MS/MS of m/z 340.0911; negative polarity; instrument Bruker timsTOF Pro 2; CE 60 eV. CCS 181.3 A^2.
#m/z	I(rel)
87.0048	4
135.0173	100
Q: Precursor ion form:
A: [M-H]-
Q: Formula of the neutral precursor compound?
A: C15H14F3N3O3
Q: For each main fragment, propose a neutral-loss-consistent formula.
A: 135.0173 C4H2F3N2-
Q: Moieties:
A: carboxylic acid; amide; benzene ring; pyrazole; trifluoromethyl
Q: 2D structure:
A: CC(C)(NC(=O)c1cccc(-n2nccc2C(F)(F)F)c1)C(=O)O
Q: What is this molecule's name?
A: 2-methyl-2-({3-[5-(trifluoromethyl)-1H-pyrazol-1-yl]phenyl}formamido)propanoic acid
